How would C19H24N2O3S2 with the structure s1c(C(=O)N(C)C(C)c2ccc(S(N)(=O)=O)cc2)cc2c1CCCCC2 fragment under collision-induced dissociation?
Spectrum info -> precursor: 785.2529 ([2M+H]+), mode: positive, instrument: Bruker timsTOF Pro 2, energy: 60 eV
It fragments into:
# Product m/z;norm. int.;ion
210.096;100.0;C11H16NOS+
184.043;21.6;C8H10NO2S+
179.053;13.4;C10H11OS+
328.137;10.2;
153.074;8.3;C9H13S+
160.076;3.2;C10H10NO+
